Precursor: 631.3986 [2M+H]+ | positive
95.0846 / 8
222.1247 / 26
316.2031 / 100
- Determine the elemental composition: C18H25N3O2
- Resolved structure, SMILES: CC(=O)Nc1ccc(CCNC(=O)NC(C2CC2)C2CC2)cc1
- Instrument: Bruker timsTOF Pro 2
- CE: 20 eV
- Collision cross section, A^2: 249.2
